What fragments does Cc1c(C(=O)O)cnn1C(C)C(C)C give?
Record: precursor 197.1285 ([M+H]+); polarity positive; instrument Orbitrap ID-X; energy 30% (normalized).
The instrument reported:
(41.0385, 14)|(43.0542, 24)|(55.0541, 12)|(71.0853, 31)|(83.0489, 22)|(83.0601, 16)|(97.0759, 18)|(111.0914, 11)|(127.0501, 100)|(151.1228, 19)|(197.1283, 7)
